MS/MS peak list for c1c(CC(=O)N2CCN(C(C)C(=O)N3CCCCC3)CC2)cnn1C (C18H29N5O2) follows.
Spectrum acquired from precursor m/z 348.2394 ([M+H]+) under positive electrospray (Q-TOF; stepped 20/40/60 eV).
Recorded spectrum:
<mz>348.240</mz><i>38</i> [C18H30N5O2+]
<mz>235.156</mz><i>100</i> [C12H19N4O+]
<mz>192.114</mz><i>11</i> [C10H14N3O+]
<mz>166.098</mz><i>4</i> [C8H12N3O+]
<mz>121.076</mz><i>3</i> [C7H9N2+]
<mz>113.108</mz><i>37</i> [C6H13N2+]
<mz>98.084</mz><i>3</i> [C5H10N2+]
<mz>95.061</mz><i>33</i> [C5H7N2+]
<mz>84.081</mz><i>2</i> [C5H10N+]
<mz>70.066</mz><i>7</i> [C4H8N+]
CCS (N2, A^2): 187.2
